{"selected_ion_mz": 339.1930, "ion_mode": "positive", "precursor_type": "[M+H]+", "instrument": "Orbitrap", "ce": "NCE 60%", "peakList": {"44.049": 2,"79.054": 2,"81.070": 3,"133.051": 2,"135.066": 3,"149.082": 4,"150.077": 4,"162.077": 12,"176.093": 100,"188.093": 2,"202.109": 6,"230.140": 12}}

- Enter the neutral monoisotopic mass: 338.1855
- Best-matching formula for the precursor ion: C18H23N6O+
- Can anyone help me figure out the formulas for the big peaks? 230.140 C12H16N5+; 202.109 C10H12N5+; 176.093 C8H10N5+; 162.077 C7H8N5+; 150.077 C6H8N5+
- m/z 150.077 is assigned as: C6H8N5+
- Neutral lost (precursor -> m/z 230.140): C6H7NO
- Elemental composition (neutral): C18H22N6O
- What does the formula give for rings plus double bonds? 11
- Present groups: aniline nitrogen, pyridine, piperidine, imidazole, pyrimidine
- SMILES: Cc1cccc(OCC2CCCN(c3ncnc4c3ncn4C)C2)n1
